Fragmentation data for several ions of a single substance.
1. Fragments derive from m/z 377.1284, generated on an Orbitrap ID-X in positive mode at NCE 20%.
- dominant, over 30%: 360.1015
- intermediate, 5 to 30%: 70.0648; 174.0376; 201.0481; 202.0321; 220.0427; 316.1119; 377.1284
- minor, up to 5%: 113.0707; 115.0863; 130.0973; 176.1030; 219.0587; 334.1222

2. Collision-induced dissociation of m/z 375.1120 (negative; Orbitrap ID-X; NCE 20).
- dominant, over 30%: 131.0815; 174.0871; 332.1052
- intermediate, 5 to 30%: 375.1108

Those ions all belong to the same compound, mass 376.1211 from 377.1284 as [M+H]+, 376.1193 from 375.1120 as [M-H]-.
{"formula": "C17H20N4O4S", "fragments": "from the [M+H]+ precursor, 360.1015 C17H18N3O4S+, 316.1119 C16H18N3O2S+, 202.0321 C11H8NOS+, 201.0481 C11H9N2S+, 70.0648 C4H8N+", "smiles": "NC(=O)NCCCC(NC(=O)Cc1csc(-c2ccccc2)n1)C(=O)O"}
